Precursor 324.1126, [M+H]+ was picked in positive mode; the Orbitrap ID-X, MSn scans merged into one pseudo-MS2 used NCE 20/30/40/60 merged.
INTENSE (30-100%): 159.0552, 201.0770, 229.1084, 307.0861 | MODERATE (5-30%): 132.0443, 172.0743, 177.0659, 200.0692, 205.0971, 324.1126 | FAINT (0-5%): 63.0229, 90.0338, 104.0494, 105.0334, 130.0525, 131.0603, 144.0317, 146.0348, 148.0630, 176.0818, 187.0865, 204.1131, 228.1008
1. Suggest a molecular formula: C13H17N5O3S
2. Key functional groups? sulfonamide; guanidine; benzene ring; pyrimidine
3. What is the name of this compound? N-{amino[(6-ethoxy-4-methyl-2-quinazolinyl)amino]methylene}methanesulfonamide
4. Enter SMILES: CCOc1ccc2nc(NC(N)=NS(C)(=O)=O)nc(C)c2c1
